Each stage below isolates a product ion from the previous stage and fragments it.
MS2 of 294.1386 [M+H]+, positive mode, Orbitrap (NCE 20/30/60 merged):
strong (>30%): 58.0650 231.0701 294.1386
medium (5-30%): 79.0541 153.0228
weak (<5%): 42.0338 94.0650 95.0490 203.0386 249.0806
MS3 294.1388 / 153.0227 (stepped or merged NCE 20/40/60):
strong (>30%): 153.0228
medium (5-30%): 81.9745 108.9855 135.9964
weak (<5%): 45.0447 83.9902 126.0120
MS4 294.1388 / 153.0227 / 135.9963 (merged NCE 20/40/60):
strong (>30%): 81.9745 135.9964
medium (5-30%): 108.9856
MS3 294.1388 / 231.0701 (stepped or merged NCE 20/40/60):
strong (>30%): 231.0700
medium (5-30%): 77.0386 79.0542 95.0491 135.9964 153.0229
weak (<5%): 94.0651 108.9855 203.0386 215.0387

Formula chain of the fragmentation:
C13H20N5OS+, minus C8H15NO gives C5H5N4S+, minus H3N gives C5H2N3S+
C13H20N5OS+, minus C2H9NO gives C11H11N4S+
formula: C13H19N5OS
smiles: CN(C)CC1(O)CCCN(c2ncnc3scnc23)C1
